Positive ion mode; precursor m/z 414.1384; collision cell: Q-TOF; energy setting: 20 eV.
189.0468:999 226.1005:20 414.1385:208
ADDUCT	[M+H]+
CANDIDATE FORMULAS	C22H21ClFN3O2 (+1.2 ppm), C17H22Cl2FN7 (+3.3 ppm), C10H23F4N7O2S2 (+5.0 ppm), C17H19ClF3N7 (-7.6 ppm); 172 CHNOPSFCl formulas within 10 ppm
FORMULA	C22H21ClFN3O2
FRAGMENTS	189.0468 C12H10Cl+
RDBE	13
SMILES	O=C(NCC1(c2cccc(Cl)c2)CCOCC1)c1c[nH]nc1-c1ccccc1F
